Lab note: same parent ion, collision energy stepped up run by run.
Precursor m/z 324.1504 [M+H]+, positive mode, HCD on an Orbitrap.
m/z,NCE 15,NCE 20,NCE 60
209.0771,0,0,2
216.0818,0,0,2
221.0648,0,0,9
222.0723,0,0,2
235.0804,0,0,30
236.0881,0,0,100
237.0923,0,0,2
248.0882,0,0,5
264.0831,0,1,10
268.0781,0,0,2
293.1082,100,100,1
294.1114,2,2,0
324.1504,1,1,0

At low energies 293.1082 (C18H14FN2O+) dominates the spectrum; 236.0881 (C16H11FN+) does so at high energies.
Q: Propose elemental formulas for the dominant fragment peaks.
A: 293.1082 C18H14FN2O+; 236.0881 C16H11FN+; 235.0804 C16H10FN+
Q: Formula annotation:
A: C19H18FN3O
Q: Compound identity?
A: Rucaparib
Q: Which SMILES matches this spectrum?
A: CNCc1ccc(-c2[nH]c3cc(F)cc4c3c2CCNC4=O)cc1
